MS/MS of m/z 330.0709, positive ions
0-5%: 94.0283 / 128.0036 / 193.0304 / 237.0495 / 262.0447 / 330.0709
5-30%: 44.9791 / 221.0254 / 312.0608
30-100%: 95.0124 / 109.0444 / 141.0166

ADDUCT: [M+H]+
CANDIDATE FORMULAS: C9H17F5NO2PS (-0.5 ppm), C16H12FN3O2S (+0.6 ppm), C11H15F3NO5P (-1.1 ppm), C6H16ClF3N5O3P (+1.5 ppm), C18H16ClNOS (-1.5 ppm); 40 CHNOPSFCl formulas within 5 ppm
FORMULA: C16H12FN3O2S
FRAGMENTS: 141.0166 C7H6FS+; 109.0444 C7H6F+; 95.0124 C5H3O2+
SMILES: O=C(Nc1ccc(SCc2ccccc2F)nn1)c1ccco1
INSTRUMENT: Orbitrap ID-X
COLLISION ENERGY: 45% (normalized)
